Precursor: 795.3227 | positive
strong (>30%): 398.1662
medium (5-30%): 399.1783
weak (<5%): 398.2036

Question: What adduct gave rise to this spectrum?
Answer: [2M+H]+
Question: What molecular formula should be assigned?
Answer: C20H23N5O2S
Question: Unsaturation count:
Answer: 12
Question: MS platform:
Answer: Bruker timsTOF Pro 2
Question: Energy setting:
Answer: 20 eV
Question: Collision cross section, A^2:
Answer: 287.6
